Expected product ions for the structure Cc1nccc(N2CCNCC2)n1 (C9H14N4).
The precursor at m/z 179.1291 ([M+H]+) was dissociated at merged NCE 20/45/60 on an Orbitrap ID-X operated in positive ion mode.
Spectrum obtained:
| Product m/z | height | ion |
| :-: | :-: | :-: |
| 42.0339 | 7 | C2H4N+ |
| 44.0495 | 4 | C2H6N+ |
| 56.0495 | 2 | C3H6N+ |
| 66.0338 | 3 | C4H4N+ |
| 68.0494 | 8 | C4H6N+ |
| 69.0446 | 11 | C3H5N2+ |
| 70.0650 | 6 | C4H8N+ |
| 93.0447 | 12 | C5H5N2+ |
| 94.0525 | 5 | C5H6N2+ |
| 95.0603 | 18 | C5H7N2+ |
| 109.0760 | 13 |  |
| 110.0712 | 4 | C5H8N3+ |
| 122.0712 | 7 | C6H8N3+ |
| 136.0869 | 36 | C7H10N3+ |
| 179.1292 | 100 | C9H15N4+ |
